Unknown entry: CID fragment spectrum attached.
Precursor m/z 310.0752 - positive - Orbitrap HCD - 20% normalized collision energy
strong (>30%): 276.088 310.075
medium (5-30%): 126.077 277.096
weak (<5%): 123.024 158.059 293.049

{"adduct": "[M+H]+", "neutral_mass": "309.0684", "precursor_ion": "C15H12N5OS+", "fragments": "293.049 C15H9N4OS+; 158.059 C10H8NO+", "neutral_losses": "H3N (ammonia) to 293.049", "formula": "C15H11N5OS", "rdbe": "13", "groups": "thioether, benzene ring, pyridine, imidazole, pyrimidine", "smiles": "Oc1cc(CSc2ncnc3nc[nH]c23)c2ccccc2n1"}
